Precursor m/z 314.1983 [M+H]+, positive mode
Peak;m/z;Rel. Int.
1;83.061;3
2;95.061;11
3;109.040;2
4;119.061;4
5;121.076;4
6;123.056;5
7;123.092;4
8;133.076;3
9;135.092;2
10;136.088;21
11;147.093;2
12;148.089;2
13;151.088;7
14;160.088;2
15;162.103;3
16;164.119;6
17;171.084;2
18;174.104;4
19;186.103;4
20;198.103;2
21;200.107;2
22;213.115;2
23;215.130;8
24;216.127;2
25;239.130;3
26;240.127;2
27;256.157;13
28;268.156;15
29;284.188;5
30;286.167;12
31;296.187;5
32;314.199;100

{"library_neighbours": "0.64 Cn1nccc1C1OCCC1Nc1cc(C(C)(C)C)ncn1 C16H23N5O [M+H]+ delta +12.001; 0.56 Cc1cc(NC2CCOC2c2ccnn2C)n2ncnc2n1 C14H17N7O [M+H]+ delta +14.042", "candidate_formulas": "C17H23N5O (+2.4 ppm), C16H28ClN3O (-3.4 ppm), C17H31NS2 (+3.9 ppm), C13H29ClFN3O2 (-7.1 ppm); 16 CHNOPSFCl formulas within 10 ppm", "formula": "C17H23N5O", "fragments": "268.156 C15H18N5+, 256.157 C14H18N5+, 136.088 C7H10N3+", "smiles": "Cc1cc(NC2CCOC2c2ccnn2C)nc(C2CCC2)n1", "instrument": "Bruker timsTOF Pro 2", "collision_energy": "20/40/60 eV combined", "ccs": "177.1"}
